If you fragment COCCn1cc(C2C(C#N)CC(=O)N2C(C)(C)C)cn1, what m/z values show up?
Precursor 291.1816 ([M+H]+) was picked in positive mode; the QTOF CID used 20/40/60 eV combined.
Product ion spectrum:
> 30 % at m/z 291.1823,235.1196.
5–30 % at m/z 109.0398,95.0606,203.0932,154.0978,127.0868,158.0716.
≤ 5 % at m/z 122.0715,96.0558,131.0606,218.0933,186.0664,105.0452,82.0290,259.1553.
